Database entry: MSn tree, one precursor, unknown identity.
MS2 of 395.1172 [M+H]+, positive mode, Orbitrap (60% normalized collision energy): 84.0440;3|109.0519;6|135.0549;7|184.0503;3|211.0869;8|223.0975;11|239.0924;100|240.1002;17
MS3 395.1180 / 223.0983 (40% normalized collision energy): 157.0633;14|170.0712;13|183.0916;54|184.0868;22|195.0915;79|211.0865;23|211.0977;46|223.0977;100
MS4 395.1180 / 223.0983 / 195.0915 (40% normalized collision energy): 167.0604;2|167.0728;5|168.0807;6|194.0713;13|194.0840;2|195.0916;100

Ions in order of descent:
C20H19N4O3S+, minus C7H8O3S gives C13H11N4+, minus N2 gives C13H11N2+
1. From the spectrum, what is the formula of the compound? C20H18N4O3S
2. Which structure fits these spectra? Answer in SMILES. c1cc(C)ccc1S(=O)(=O)c1c(Nc2ccccc2)[nH]n2c(=O)cc(C)nc12
